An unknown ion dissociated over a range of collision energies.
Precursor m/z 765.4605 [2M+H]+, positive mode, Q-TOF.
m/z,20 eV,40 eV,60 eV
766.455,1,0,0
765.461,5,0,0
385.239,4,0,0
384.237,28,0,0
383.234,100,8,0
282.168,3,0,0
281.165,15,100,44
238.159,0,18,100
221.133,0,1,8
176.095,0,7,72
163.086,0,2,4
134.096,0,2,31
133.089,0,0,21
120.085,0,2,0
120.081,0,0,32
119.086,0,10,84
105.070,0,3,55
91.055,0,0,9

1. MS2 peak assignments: 383.234 C23H31N2O3+, 281.165 C18H21N2O+, 176.095 C10H12N2O+, 134.096 C9H12N+, 133.089 C9H11N+, 120.081 C8H10N+, 119.086 C9H11+, 105.070 C8H9+
2. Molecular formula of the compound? C23H30N2O3
3. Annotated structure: CCc1ccc(CNC(=O)NCc2ccc(COC3CCOCC3)cc2)cc1
